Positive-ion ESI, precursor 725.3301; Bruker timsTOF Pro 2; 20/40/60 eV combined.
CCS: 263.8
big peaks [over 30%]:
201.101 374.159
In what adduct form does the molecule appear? [2M+Na]+
Neutral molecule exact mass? 351.1695
Formula: C19H21N5O2
Top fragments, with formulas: 374.159 C19H21N5NaO2+
Predicted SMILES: CNC(=O)c1ccc(CN(C)Cc2c(O)nnn2-c2ccccc2)cc1
Annotated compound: 4-({[(4-hydroxy-1-phenyl-1H-1,2,3-triazol-5-yl)methyl](methyl)amino}methyl)-N-methylbenzamide
